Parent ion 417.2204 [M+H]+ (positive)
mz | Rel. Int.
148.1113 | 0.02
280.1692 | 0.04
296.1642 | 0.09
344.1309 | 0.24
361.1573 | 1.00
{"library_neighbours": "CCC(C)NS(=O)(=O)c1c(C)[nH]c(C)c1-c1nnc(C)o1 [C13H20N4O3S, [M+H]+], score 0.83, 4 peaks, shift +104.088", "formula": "C23H32N2O3S", "precursor_ion": "C23H33N2O3S+", "fragments": "361.1573 C19H25N2O3S+; 344.1309 C19H22NO3S+; 280.1692 C19H22NO+", "rdbe": "9", "groups": "amide; sulfonamide; benzene ring", "smiles": "CCc1cccc(CC)c1NC(=O)CCc1ccc(S(=O)(=O)NC(C)(C)C)cc1", "instrument": "Orbitrap ID-X", "collision_energy": "20% (normalized)"}
